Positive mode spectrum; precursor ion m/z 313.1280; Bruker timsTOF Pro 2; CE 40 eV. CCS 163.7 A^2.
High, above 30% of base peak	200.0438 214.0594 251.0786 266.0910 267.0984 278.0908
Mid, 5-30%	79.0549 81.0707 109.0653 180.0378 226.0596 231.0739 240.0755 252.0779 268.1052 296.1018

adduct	[M+H]+
formula	C14H15F3N4O
smiles	N#Cc1ccc(C(F)(F)F)nc1N1CCCC(CC(N)=O)C1
